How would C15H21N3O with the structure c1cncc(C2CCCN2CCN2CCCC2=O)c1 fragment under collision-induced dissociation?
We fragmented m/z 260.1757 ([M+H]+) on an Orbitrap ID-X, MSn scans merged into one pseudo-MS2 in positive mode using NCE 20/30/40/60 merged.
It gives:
strong (>30%): 112.076 [C6H10NO+] 260.176 [C15H22N3O+]
medium (5-30%): 41.039 [C3H5+] 69.033 [C4H5O+] 84.081 [C5H10N+]
weak (<5%): 56.049 [C3H6N+] 80.049 [C5H6N+] 130.065 [C9H8N+]
